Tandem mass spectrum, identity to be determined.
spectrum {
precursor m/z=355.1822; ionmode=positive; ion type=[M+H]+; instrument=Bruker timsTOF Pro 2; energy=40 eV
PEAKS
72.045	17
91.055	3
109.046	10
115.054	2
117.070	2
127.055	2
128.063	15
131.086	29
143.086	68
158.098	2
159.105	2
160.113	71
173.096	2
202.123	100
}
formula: C21H23FN2O2
smiles: CC(=O)N1CCC(C(=O)NCc2ccccc2F)(c2ccccc2)CC1
